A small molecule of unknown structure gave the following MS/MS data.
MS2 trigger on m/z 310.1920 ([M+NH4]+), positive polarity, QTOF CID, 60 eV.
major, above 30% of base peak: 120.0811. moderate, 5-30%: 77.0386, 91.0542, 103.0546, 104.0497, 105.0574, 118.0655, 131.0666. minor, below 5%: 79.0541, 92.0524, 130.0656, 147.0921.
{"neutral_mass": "292.1587", "precursor_ion": "C16H25FN3O2+", "fragments": "130.0656 C9H8N+; 120.0811 C8H10N+; 118.0655 C8H8N+; 105.0574 C7H7N+; 104.0497 C7H6N+; 103.0546 C8H7+; 91.0542 C7H7+; 77.0386 C6H5+", "diagnostic_ions": "91.0542 = benzyl/tropylium, 77.0386 = phenyl", "formula": "C16H21FN2O2", "rdbe": "7", "groups": "amide, secondary amine, benzene ring, piperidine, morpholine, aryl fluoride", "smiles": "O=C(C1CCCNC1)N1CCOC(c2ccccc2F)C1"}
